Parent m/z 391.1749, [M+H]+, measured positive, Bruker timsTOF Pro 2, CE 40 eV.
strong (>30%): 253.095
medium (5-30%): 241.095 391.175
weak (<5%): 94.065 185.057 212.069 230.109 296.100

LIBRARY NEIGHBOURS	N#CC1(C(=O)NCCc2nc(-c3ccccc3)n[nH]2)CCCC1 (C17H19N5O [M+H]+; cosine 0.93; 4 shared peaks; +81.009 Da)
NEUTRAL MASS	390.1667
FORMULA	C20H21F3N4O
FRAGMENTS	253.095 C13H12F3N2+; 241.095 C12H12F3N2+; 230.109 C13H13FN3+
GROUPS	amide, nitrile, benzene ring, pyrazole, trifluoromethyl
SMILES	Cc1cc(C)n(-c2ccc(CNC(=O)C3(C#N)CCCC3)c(C(F)(F)F)c2)n1
